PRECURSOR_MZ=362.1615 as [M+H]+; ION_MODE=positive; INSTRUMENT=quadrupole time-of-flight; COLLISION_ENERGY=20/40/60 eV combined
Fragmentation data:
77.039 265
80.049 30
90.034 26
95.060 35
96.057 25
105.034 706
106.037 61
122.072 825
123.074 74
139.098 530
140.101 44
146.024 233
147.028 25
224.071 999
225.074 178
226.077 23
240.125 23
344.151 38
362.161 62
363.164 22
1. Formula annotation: C20H19N5O2
2. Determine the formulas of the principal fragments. 224.071 C14H10NO2+; 139.098 C6H11N4+; 122.072 C6H8N3+; 105.034 C7H5O+; 77.039 C6H5+
3. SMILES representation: O=C(Nc1ccccc1C(=O)NCCNc1ncccn1)c1ccccc1
